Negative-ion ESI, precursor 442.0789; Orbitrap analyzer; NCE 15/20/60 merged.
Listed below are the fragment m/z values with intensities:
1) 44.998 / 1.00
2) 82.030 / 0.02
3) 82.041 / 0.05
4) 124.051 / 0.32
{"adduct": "[M+HCOO]-", "neutral_mass": "397.0805", "formula": "C18H15ClF3N3O2", "precursor_ion": "C19H16ClF3N3O4-", "class": "Benzene and substituted derivatives / Diphenylethers", "smiles": "CC(O)(Cn1cncn1)c1ccc(Oc2ccc(Cl)cc2)cc1C(F)(F)F", "name": "Mefentrifluconazole"}
